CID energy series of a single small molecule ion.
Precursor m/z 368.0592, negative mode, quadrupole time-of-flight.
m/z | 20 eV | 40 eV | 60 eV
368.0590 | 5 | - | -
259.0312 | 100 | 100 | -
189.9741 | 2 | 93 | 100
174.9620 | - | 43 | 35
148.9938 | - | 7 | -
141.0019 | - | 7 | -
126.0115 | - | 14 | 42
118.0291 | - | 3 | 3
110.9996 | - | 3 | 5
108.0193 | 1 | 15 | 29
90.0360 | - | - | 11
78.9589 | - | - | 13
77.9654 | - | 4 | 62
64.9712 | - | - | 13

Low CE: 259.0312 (C10H12ClN2O2S-) most intense. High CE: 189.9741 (C6H5ClNO2S-) most intense.
1. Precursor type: [M-H]-
2. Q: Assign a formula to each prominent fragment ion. 259.0312 C10H12ClN2O2S-; 189.9741 C6H5ClNO2S-; 174.9620 C6H4ClO2S-; 108.0193 C4H2N3O-; 77.9654 NO2S-; 64.9712 HO2S-
3. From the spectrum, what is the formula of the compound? C14H16ClN5O3S
4. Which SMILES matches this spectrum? C1CN(S(=O)(=O)c2ccccc2Cl)CCN1C(=O)Nc1cn[nH]c1
5. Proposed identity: 4-(2-chlorobenzenesulfonyl)-N-(1H-pyrazol-4-yl)piperazine-1-carboxamide
